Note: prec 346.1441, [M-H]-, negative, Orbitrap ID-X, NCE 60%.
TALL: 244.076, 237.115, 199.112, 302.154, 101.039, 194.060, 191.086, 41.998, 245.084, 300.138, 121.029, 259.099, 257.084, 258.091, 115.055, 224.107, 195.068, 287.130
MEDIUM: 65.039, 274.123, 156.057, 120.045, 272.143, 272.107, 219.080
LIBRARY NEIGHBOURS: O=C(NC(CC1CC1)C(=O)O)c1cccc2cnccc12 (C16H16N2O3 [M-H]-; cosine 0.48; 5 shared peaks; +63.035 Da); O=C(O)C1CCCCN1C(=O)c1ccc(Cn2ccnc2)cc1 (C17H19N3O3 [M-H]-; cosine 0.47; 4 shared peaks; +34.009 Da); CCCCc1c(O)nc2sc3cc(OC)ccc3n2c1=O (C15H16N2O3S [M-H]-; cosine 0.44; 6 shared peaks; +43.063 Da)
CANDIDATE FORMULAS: C22H21NO3 (-2.2 ppm), C16H26ClNO5 (+4.1 ppm), C9H20F3N7O4 (-4.4 ppm); 30 CHNOPSFCl formulas within 5 ppm
FORMULA: C22H21NO3
FRAGMENTS: 302.154 C21H20NO-; 245.084 C17H11NO-; 244.076 C17H10NO-; 237.115 C16H15NO-; 194.060 C13H8NO-
SMILES: c1cccc(C(=O)c2c(-c3ccccc3)[nH]c(O)c(CCCC)c2=O)c1
